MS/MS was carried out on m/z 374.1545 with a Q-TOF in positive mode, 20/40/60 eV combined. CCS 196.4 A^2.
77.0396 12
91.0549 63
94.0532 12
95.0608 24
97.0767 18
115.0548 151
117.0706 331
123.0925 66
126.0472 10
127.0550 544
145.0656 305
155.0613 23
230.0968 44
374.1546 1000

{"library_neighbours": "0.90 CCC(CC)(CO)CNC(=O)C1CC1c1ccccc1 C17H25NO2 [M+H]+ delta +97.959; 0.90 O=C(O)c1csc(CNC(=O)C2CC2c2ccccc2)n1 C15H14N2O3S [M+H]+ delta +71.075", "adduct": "[M+H]+", "neutral_mass": "373.1460", "candidate_formulas": "C19H23N3O3S (+3.2 ppm), C19H23F4NS (-4.0 ppm), C14H30Cl2N3O2P (+5.2 ppm), C16H19N7O4 (-7.0 ppm); 84 CHNOPSFCl formulas within 10 ppm", "formula": "C19H23N3O3S", "fragments": "145.0656 C10H9O+, 127.0550 C10H7+, 117.0706 C9H9+", "diagnostic_ions": "91.0549 = benzyl/tropylium", "rdbe": "10", "name": "3-(1-ethyl-1H-pyrazol-4-yl)-4-(2-phenylcyclopropanecarbonyl)-1lambda6-thiomorpholine-1,1-dione", "smiles": "CCn1cc(C2CS(=O)(=O)CCN2C(=O)C2CC2c2ccccc2)cn1"}
